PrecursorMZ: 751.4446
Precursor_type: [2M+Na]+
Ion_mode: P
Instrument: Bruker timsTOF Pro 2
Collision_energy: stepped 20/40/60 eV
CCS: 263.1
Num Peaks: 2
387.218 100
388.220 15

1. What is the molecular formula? C19H29FN4O2
2. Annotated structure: COC1CNC(C(=O)NC(C)c2cc(F)ccc2N2CCN(C)CC2)C1
